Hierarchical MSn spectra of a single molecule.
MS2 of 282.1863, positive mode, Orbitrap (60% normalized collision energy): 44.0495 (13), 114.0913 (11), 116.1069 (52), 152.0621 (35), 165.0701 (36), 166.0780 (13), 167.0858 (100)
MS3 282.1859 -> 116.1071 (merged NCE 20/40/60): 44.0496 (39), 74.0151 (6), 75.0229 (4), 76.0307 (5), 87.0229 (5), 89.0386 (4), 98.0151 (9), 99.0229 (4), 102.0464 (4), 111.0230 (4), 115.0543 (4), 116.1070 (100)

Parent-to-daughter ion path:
C19H24NO+ -(C13H10)-> C6H14NO+
adduct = [M+H]+
formula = C19H23NO
class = Diphenylmethanes
smiles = CN1CCC(OC(c2ccccc2)c2ccccc2)CC1
name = diphenylpyraline
